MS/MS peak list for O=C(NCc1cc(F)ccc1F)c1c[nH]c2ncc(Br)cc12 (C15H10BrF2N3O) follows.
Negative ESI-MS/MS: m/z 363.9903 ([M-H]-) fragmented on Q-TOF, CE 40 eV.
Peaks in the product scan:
m/z,Relative
363.991,7
219.951,5
194.956,100
193.949,3
78.919,9
CCS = 174.8
